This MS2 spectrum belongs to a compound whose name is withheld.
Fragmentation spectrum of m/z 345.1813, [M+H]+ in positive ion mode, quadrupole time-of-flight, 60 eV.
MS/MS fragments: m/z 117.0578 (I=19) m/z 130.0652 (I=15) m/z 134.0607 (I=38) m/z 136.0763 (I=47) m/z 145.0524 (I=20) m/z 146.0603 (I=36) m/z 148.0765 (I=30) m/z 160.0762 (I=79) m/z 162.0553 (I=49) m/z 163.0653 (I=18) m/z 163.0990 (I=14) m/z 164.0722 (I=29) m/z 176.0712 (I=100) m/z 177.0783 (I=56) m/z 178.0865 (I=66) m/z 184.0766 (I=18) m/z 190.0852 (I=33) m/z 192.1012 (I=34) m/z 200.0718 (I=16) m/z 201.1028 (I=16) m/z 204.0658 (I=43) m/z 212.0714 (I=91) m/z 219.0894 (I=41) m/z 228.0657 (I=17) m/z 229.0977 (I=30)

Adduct [M+H]+ -> M = 345.1813 - 1.0073 = 344.1740 Da
Neutral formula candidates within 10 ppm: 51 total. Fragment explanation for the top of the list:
C12H24N8O2S -0.8 ppm, 87%
C19H24N2O4 +1.2 ppm, 100%
C12H21FN8O3 +5.7 ppm, 90%
C17H21FN6O -6.0 ppm, 86%
Preferred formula C19H24N2O4 -- +1.2 ppm, RDBE 9, strongest fragment support.
The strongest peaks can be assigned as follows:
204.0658 C11H10NO3+, loss of C8H15NO
178.0865 C10H12NO2+, loss of C9H13NO2
177.0783 C10H11NO2+, loss of C9H14NO2
176.0712 C10H10NO2+, loss of C9H15NO2
162.0553 C9H8NO2+, loss of C10H17NO2
160.0762 C10H10NO+, loss of C9H15NO3
136.0763 C8H10NO+, loss of C11H15NO3
Formula C19H24N2O4 - structure COc1cc2c(c(OC)c1)N(C(=O)c1oc(C(C)C)nc1C)CCC2.
